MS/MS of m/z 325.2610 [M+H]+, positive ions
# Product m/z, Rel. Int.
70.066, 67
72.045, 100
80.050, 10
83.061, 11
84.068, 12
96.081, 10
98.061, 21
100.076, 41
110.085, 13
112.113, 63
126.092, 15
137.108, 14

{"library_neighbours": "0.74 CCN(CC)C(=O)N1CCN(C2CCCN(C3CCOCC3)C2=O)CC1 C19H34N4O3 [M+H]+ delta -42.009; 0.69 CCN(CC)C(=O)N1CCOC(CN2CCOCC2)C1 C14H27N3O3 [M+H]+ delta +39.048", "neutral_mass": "324.2525", "candidate_formulas": "C17H32N4O2 (+3.7 ppm), C12H33ClN8 (+6.3 ppm), C10H29FN10O (+8.4 ppm); 7 CHNOPSFCl formulas within 10 ppm", "formula": "C17H32N4O2", "fragments": "137.108 C8H13N2+, 126.092 C7H12NO+, 112.113 C7H14N+, 110.085 C6H10N2+, 100.076 C5H10NO+, 98.061 C5H8NO+, 72.045 C3H6NO+, 70.066 C4H8N+", "smiles": "C(C)N(CC)C(=O)N1CCN(C2CCCN(C(C)C)C2=O)CC1", "instrument": "Bruker timsTOF Pro 2", "collision_energy": "60 eV"}
